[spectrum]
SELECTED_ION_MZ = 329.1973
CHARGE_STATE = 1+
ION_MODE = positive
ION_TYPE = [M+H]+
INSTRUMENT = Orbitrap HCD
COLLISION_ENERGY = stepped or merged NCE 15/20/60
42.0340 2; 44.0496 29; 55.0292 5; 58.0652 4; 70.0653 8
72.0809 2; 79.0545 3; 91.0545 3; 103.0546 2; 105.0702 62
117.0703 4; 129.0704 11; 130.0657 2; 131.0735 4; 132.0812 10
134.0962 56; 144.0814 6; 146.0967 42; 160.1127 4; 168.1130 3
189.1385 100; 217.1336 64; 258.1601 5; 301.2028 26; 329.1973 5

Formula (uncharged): C18H24N4O2. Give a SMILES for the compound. C(c1nc(C(C)C)no1)N1CCCNC(=O)C1Cc1ccccc1.
